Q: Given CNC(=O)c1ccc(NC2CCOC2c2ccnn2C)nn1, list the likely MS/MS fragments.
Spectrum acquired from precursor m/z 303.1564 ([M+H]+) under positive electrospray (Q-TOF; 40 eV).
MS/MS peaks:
-----
> [151.0872,100%] "C8H11N2O+"
> [95.0609,32%] "C5H7N2+"
> [183.0790,20%]
> [198.1031,19%]
> [171.0799,19%]
> [185.0952,17%]
> [123.0558,14%] "C6H7N2O+"
> [133.0750,13%] "C8H9N2+"
> [83.0612,13%] "C4H7N2+"
> [182.0728,12%]
> [184.0843,12%]
> [121.0766,10%] "C7H9N2+"
> [123.0925,10%] "C7H11N2+"
> [186.0965,9%]
> [146.0720,9%] "C8H8N3+"
> [212.0900,9%]
> [109.0404,8%] "C5H5N2O+"
> [153.0780,8%] "C6H9N4O+"
> [211.0756,7%]
> [197.0914,7%]
-----
Collision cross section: 172.6
